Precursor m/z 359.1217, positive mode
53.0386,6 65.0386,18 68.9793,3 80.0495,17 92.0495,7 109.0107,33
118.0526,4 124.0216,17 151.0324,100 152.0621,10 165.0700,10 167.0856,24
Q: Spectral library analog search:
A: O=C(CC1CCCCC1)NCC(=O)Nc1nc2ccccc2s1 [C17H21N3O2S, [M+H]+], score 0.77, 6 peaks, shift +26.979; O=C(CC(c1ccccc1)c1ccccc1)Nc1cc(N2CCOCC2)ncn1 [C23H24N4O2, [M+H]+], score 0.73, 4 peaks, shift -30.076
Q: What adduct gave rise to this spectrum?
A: [M+H]+
Q: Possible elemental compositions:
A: C18H21ClF2O3 (-0.9 ppm), C22H18N2OS (+1.2 ppm), C11H20F6N2O2S (-1.5 ppm), C10H18F3N6O3P (+3.9 ppm); 52 CHNOPSFCl formulas within 5 ppm
Q: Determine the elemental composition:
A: C22H18N2OS
Q: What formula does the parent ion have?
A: C22H19N2OS+
Q: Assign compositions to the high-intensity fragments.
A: 167.0856 C13H11+, 165.0700 C13H9+, 151.0324 C7H7N2S+
Q: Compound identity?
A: IGS-1.76
Q: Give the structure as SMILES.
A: O=C(CC(c1ccccc1)c1ccccc1)Nc1nc2ccccc2s1
Q: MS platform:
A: Orbitrap ID-X, MSn scans merged into one pseudo-MS2
Q: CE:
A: stepped or merged NCE 20/30/40/60
